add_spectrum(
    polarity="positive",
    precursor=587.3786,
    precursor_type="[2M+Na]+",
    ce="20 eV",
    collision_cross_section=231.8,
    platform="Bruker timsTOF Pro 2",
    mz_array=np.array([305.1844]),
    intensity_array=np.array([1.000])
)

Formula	C15H26N2O3
